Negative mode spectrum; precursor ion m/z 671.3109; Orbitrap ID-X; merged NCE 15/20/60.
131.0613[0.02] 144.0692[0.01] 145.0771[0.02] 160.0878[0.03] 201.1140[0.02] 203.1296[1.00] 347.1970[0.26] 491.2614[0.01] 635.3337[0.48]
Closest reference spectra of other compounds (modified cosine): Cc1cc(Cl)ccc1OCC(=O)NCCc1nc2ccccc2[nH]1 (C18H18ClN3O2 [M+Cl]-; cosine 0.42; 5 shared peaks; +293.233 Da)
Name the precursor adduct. [M+Cl]-
Monoisotopic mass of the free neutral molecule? 636.3437
Elemental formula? C38H40N10
Formula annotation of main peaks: 635.3337 C38H39N10-, 347.1970 C20H23N6-, 160.0878 C9H10N3-
Best-matching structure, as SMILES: [nH]1c(CN(CCN(Cc2nc3ccc(C)cc3[nH]2)Cc2nc3ccc(C)cc3[nH]2)Cc2nc3ccc(C)cc3[nH]2)nc2ccc(C)cc12
